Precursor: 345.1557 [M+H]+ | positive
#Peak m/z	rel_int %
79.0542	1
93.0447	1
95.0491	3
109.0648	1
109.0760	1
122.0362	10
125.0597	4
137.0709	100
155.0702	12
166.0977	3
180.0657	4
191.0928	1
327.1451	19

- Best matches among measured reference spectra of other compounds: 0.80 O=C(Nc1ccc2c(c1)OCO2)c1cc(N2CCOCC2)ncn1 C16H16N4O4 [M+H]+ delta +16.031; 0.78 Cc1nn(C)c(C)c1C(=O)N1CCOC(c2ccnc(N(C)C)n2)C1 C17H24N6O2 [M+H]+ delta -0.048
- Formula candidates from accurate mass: C17H20N4O4 (-0.1 ppm), C11H26Cl2N6O2 (-2.9 ppm), C18H21FN4S (+3.9 ppm), C14H26F2O5S (+4.4 ppm), C20H19F3N2 (-4.7 ppm); 32 CHNOPSFCl formulas within 5 ppm
- Empirical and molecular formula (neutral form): C17H20N4O4
- Fragment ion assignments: 327.1451 C17H19N4O3+, 180.0657 C9H10NO3+, 125.0597 C7H9O2+, 122.0362 C7H6O2+
- Any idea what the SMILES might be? COc1cc(NC(=O)c2cc(N3CCOCC3)ncn2)cc(OC)c1
- MS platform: Orbitrap ID-X
- Which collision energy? 45% (normalized)
